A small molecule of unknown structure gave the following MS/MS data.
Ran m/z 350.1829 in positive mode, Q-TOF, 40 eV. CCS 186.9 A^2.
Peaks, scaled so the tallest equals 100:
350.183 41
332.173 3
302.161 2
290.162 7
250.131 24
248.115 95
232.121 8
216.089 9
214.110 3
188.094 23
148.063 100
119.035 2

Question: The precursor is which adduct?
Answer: [M+H]+
Question: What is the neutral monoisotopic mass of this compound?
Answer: 349.1750
Question: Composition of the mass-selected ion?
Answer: C16H24N5O4+
Question: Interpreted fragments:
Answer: 250.131 C11H16N5O2+, 248.115 C11H14N5O2+, 216.089 C10H10N5O+, 188.094 C9H10N5+, 148.063 C6H6N5+
Question: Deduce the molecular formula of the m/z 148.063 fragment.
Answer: C6H6N5+
Question: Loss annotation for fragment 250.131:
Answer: C5H8O2
Question: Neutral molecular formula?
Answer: C16H23N5O4
Question: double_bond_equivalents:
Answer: 8
Question: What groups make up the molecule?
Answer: ester; alcohol; methoxy; aniline nitrogen; imidazole; pyrimidine
Question: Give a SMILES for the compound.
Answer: COC(=O)C1(C)CN(c2ncnc3c2ncn3CC(C)(CO)CO)C1
